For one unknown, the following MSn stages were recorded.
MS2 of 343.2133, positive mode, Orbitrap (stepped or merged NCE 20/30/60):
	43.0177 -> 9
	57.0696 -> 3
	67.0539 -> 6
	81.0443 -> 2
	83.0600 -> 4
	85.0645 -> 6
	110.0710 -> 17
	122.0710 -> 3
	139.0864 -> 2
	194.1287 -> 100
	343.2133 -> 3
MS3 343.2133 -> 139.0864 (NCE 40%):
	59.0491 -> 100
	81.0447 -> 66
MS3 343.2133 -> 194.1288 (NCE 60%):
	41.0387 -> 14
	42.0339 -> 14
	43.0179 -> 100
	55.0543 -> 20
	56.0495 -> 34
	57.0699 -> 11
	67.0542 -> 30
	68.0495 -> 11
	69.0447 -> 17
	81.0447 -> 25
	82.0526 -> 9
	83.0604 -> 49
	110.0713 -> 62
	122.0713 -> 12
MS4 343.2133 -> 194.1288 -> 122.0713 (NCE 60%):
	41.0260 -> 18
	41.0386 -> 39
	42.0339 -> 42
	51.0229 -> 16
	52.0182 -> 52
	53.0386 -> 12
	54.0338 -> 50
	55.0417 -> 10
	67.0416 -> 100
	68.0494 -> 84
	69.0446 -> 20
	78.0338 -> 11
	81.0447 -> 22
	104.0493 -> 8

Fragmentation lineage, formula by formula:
C19H27N4O2+ -(C12H16N2O)-> C7H11N2O+
C19H27N4O2+ -(C9H11NO)-> C10H16N3O+ -(C4H8O)-> C6H8N3+
{"adduct": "[M+H]+", "formula": "C19H26N4O2", "smiles": "Cc1ccc(NC(=O)C(C)Nc2cnn(CC3CCCO3)c2)cc1C"}
